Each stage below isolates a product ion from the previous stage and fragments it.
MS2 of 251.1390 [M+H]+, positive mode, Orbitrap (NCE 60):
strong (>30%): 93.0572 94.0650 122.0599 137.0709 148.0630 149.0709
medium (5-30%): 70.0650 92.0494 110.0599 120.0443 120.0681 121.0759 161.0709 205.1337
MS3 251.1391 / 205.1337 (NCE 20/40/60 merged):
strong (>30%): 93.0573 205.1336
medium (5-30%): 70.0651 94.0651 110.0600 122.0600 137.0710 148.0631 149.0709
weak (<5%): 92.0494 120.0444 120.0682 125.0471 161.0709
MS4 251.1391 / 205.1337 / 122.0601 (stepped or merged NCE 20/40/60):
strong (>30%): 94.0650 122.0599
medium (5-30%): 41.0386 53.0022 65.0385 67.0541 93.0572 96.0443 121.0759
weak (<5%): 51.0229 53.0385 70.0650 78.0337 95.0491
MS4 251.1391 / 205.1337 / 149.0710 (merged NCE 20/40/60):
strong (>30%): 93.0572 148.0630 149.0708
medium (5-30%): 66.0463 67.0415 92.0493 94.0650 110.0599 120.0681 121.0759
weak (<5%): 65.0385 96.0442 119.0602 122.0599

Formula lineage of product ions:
C13H19N2O3+, minus CH2O2 gives C12H17N2O+, minus C5H9N gives C7H8NO+
C13H19N2O3+, minus CH2O2 gives C12H17N2O+, minus C4H8 gives C8H9N2O+
Provide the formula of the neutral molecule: C13H18N2O3. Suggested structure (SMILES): Cc1cncc(C(=O)NC(CC(C)C)C(=O)O)c1. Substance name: (2R)-4-methyl-2-[(5-methylpyridin-3-yl)formamido]pentanoic acid.
